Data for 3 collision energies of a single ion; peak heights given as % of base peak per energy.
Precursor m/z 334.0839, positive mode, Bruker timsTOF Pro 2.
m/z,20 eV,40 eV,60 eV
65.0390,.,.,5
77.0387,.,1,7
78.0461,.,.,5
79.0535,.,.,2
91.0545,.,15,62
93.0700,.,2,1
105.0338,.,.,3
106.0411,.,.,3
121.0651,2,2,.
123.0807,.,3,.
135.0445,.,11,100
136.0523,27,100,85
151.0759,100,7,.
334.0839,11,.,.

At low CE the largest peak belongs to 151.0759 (C9H11O2+); by high CE, 135.0445 (C8H7O2+) is largest.
ADDUCT: [M+H]+
FRAGMENTS: 151.0759 C9H11O2+; 135.0445 C8H7O2+; 91.0545 C7H7+
FORMULA: C13H14F3N3O2S
SMILES: COc1cccc(CNc2nnc(CC(F)(F)F)s2)c1OC
NAME: N-[(2,3-dimethoxyphenyl)methyl]-5-(2,2,2-trifluoroethyl)-1,3,4-thiadiazol-2-amine
